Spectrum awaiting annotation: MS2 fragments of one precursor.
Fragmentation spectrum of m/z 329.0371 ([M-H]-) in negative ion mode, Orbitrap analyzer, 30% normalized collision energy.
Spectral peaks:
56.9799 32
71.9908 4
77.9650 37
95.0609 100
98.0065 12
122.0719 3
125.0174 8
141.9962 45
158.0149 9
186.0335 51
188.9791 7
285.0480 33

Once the [M-H]- adduct is accounted for, M = 329.0371 + 1.0073 = 330.0444 Da.
56 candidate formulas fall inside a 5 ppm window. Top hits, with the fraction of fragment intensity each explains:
C8H12F2N4O6S -0.6 ppm, 88%
C9H13F3N4O2S2 +3.6 ppm, 90%
C11H14N4O4S2 -3.8 ppm, 100%
In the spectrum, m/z 285.0480 is attributed to C10H13N4O2S2- from C11H14N4O4S2, which C9H13F3N4O2S2 cannot reproduce.
The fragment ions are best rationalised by C11H14N4O4S2 (delta -3.8 ppm, RDBE 7).
Working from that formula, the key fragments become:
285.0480 C10H13N4O2S2-, loss of carbon dioxide (CO2)
186.0335 C6H8N3O2S-, loss of C5H5NO2S
141.9962 C5H4NO2S-, loss of C6H9N3O2S
95.0609 C5H7N2-, loss of C6H6N2O4S2
77.9650 NO2S-, loss of C11H13N3O2S
In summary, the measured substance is c1(S(=O)(=O)NCCc2nc(C(=O)O)cs2)c(C)n[nH]c1C, of composition C11H14N4O4S2.
